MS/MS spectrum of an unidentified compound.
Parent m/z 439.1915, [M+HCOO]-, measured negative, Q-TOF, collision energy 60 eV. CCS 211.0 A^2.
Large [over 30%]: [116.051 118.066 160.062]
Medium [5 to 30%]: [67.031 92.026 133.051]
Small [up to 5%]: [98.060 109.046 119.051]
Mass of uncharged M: 394.1917. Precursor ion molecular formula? C22H24FN6O3-. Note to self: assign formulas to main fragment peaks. 160.062 C7H6N5-; 118.066 C8H8N-; 116.051 C8H6N-. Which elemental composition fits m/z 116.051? C8H6N-. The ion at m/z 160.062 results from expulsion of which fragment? C15H18FNO3. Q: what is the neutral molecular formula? C21H23FN6O. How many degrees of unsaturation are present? 13. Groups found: amide; aniline nitrogen; benzene ring; piperidine; pyrazole; aryl fluoride. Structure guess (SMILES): O=C(NCCc1ccccc1F)C1CCN(c2cncc(-n3cccn3)n2)CC1.
